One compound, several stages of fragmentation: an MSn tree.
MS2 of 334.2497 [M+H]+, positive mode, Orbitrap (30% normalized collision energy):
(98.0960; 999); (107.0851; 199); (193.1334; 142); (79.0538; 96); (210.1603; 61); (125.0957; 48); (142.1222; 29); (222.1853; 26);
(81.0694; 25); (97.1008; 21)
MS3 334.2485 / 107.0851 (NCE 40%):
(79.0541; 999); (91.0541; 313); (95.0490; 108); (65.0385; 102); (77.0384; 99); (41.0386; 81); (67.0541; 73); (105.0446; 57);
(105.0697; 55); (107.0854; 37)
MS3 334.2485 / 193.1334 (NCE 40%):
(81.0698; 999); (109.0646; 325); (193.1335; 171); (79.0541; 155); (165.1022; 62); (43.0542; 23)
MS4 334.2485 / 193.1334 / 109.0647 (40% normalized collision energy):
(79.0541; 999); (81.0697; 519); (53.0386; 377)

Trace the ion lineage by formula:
C19H32N3O2+, minus C11H21N3O2 gives C8H11+
C19H32N3O2+, minus C8H15NO gives C11H17N2O+, minus C4H8N2 gives C7H9O+
What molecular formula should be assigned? C19H31N3O2. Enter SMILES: CC(C)c1noc(C2(NC(=O)CCC3CCCC3)CCCCC2)n1.
